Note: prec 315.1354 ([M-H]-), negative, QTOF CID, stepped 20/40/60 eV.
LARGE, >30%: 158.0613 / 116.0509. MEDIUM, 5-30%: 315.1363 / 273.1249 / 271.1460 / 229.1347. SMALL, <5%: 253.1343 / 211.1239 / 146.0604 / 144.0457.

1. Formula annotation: C17H20N2O4
2. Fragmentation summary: 229.1347 C14H17N2O-, 158.0613 C10H8NO-, 116.0509 C8H6N-
3. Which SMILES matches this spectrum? CC(=O)N1c2ccccc2CC1C(=O)N(CC(=O)O)CC1CC1
